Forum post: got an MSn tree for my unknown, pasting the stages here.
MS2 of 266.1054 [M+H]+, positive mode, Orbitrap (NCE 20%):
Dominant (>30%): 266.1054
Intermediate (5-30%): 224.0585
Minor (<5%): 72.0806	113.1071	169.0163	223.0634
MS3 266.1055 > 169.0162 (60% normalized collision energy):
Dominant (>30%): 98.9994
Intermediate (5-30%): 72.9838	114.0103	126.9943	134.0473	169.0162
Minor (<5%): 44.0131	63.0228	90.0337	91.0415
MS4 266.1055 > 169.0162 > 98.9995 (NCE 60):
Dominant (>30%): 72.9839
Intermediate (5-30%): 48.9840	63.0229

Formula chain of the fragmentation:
C13H17ClN3O+ -(C6H11N)-> C7H6ClN2O+
- Best-fit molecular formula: C13H16ClN3O
- Structure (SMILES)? c1(N2CCNC(C)CC2)nc2cc(Cl)ccc2o1
